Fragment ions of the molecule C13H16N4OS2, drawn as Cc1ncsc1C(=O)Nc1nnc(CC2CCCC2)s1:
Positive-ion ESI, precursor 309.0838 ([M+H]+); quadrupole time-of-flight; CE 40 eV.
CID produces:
ProductMz,Relative [%],Annotation
73.012,6,
98.007,5,C4H4NS+
100.022,100,C4H6NS+
110.097,5,
126.001,40,C5H4NOS+
142.008,3,C4H4N3OS+
167.065,2,C8H11N2S+
184.091,8,C8H14N3S+
210.070,65,C9H12N3OS+
282.074,10,
309.083,3,C13H17N4OS2+
CCS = 178.0
